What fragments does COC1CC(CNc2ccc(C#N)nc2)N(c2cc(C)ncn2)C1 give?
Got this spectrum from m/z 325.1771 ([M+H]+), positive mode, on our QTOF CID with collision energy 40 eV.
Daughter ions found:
abundant [>30%]	134.0721 [C7H8N3+] 174.1035 [C10H12N3+] 206.1300 [C11H16N3O+]
less abundant [5-30%]	93.0451 [C5H5N2+] 97.0656 [C6H9O+] 122.0718 [C6H8N3+] 133.0767 [C8H9N2+] 146.0730 [C8H8N3+] 147.0924 [C9H11N2+] 150.0668 [C7H8N3O+] 159.0797 165.0902 184.0877 [C11H10N3+]
low abundance [<5%]	107.0608 [C6H7N2+] 109.0638 130.0407 [C7H4N3+] 148.0887 [C8H10N3+] 157.0732 158.0726 [C9H8N3+] 172.0877 [C10H10N3+]
CCS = 178.7
